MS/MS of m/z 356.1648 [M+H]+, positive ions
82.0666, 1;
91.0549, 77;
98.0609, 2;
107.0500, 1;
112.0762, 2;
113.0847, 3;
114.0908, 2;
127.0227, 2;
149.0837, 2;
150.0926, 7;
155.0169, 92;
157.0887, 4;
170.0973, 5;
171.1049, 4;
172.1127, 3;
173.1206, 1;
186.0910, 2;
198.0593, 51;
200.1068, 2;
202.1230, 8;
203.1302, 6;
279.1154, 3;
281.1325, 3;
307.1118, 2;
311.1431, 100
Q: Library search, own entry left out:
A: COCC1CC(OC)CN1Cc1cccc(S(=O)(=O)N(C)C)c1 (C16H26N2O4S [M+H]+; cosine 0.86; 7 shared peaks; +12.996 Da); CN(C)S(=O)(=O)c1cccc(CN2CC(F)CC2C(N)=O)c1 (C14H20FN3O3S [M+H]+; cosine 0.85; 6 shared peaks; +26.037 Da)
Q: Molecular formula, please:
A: C16H25N3O4S
Q: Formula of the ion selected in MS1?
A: C16H26N3O4S+
Q: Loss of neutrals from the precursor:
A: CH3NO (formamide (or NH3 + CO)) to 311.1431
Q: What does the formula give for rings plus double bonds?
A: 6
Q: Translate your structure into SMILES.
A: COCC1(C(N)=O)CCCN1Cc1cccc(S(=O)(=O)N(C)C)c1
Q: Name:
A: 1-{[3-(dimethylsulfamoyl)phenyl]methyl}-2-(methoxymethyl)pyrrolidine-2-carboxamide
Q: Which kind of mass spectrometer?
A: Bruker timsTOF Pro 2
Q: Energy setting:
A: 40 eV
Q: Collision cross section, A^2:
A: 186.3
